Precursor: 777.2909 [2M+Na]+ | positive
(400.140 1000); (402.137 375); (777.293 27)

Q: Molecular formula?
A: C19H24ClN3O3
Q: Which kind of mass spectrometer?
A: Bruker timsTOF Pro 2
Q: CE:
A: 20/40/60 eV combined
Q: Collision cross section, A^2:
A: 275.3
